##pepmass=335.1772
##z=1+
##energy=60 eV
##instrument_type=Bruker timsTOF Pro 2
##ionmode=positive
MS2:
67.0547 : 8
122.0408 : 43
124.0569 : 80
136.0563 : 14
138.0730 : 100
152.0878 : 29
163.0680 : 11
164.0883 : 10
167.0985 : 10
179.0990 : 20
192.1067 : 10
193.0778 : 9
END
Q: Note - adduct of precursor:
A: [M+H]+
Q: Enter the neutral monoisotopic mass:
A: 334.1693
Q: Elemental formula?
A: C18H23FN2O3
Q: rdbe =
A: 8
Q: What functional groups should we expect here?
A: carboxylic acid, amide, aniline nitrogen, benzene ring, aryl fluoride
Q: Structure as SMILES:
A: O=C(O)C1(C(=O)N2CCCN(c3ccccc3F)CC2)CCCC1
